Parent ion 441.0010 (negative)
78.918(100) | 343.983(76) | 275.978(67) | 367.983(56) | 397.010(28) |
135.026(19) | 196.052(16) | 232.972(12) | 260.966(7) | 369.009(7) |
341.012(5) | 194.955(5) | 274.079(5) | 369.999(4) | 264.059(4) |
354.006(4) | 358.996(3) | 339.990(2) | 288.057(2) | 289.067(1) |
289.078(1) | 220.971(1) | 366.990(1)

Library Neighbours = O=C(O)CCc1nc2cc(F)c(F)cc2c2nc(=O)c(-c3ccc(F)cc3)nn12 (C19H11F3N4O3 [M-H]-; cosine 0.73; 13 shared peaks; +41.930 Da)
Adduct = [M-H]-
Neutral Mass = 442.0077
Formula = C19H12BrFN4O3
Fragments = 397.010 C18H11BrFN4O-, 367.983 C17H8BrFN3O-, 78.918 Br-
Neutral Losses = CO2 (carbon dioxide) to 397.010
Diagnostic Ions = 78.918 = bromide
Smiles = O=c1nc2c3cc(Br)ccc3nc(CCC(=O)O)n2nc1-c1ccc(F)cc1
Instrument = Bruker timsTOF Pro 2
Collision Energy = 40 eV
Ccs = 192.1
